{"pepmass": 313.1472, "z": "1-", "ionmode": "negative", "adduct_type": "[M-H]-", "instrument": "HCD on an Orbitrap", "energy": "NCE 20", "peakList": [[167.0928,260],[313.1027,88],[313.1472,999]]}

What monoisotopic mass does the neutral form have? 314.1554
What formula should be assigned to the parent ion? C14H19F2N4O2-
What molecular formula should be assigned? C14H20F2N4O2
What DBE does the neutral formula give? 6
Identify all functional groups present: amide, piperidine
Output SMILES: C1CCN(C(=O)C2CCC(F)(F)CC2)CC1c1nc(=O)[nH][nH]1
Name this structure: 5-[1-(4,4-difluorocyclohexanecarbonyl)piperidin-3-yl]-2,3-dihydro-1H-1,2,4-triazol-3-one
